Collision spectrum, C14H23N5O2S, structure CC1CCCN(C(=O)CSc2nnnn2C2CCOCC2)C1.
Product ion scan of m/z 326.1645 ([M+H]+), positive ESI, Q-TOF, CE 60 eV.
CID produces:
mid, 5 to 30% at m/z 144.0849	140.1078	128.0629	126.0926	124.1133	100.1128	96.0815	91.0545	88.0219	84.0811	83.0859	82.0654	81.0704	70.0656	69.0701	67.0548.
high, over 30% at m/z 130.0693	112.1131	98.0972	76.0220.
